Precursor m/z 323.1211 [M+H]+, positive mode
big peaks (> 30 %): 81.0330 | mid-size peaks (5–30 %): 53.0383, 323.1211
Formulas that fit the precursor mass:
C19H18N2OS (-0.5 ppm), C17H20FO3P (+1.3 ppm), C14H18F4N2S (+3.5 ppm), C20H19O2P (+4.8 ppm), C8H21ClF2N6OS (-4.9 ppm); 30 CHNOPSFCl formulas within 5 ppm
From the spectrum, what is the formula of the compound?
C19H18N2OS
Write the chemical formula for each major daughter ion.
81.0330 C5H5O+; 53.0383 C4H5+
List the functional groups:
benzene ring, furan, pyrimidine
Assigned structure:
S=c1nc(-c2ccccc2)n(Cc2ccco2)c2c1CCCC2
Which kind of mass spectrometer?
Orbitrap ID-X, MSn scans merged into one pseudo-MS2
CE:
stepped or merged NCE 20/30/40/60
